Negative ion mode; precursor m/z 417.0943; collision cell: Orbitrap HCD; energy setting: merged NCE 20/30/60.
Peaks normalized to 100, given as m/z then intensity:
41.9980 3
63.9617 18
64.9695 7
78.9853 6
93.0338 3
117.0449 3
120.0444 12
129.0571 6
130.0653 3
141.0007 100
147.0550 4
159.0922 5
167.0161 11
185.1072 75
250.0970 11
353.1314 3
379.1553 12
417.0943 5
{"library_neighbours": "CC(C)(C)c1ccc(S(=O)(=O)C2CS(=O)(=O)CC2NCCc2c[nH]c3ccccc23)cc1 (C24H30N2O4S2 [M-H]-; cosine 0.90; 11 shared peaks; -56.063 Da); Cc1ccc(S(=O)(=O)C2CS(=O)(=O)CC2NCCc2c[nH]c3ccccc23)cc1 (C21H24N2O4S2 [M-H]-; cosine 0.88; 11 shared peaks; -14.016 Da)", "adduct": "[M-H]-", "neutral_mass": "418.1021", "candidate_formulas": "C11H20ClFN6O8 (+0.1 ppm), C21H21ClFN2O2P (+0.6 ppm), C20H22N2O4S2 (-1.3 ppm), C16H19FN2O10 (-1.9 ppm), C18H13F3N6O3 (+3.5 ppm); 126 CHNOPSFCl formulas within 5 ppm", "formula": "C20H22N2O4S2", "precursor_ion": "C20H21N2O4S2-", "fragments": "185.1072 C12H13N2-; 167.0161 C8H7O2S-; 159.0922 C10H11N2-; 141.0007 C6H5O2S-; 130.0653 C9H8N-; 78.9853 CH3O2S-; 64.9695 HO2S-; 63.9617 O2S-", "groups": "sulfone; secondary amine; benzene ring; indole", "smiles": "O=S1(=O)CC(NCCc2c[nH]c3ccccc23)C(S(=O)(=O)c2ccccc2)C1"}
